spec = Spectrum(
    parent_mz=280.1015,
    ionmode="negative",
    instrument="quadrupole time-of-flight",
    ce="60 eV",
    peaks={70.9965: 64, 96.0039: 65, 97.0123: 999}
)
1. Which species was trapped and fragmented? [M-H]-
2. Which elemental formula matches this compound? C14H19NO3S
3. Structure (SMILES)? Cc1cscc1C(=O)N1CCCCC1CCC(=O)O
4. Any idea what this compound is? 3-[1-(4-methylthiophene-3-carbonyl)piperidin-2-yl]propanoic acid
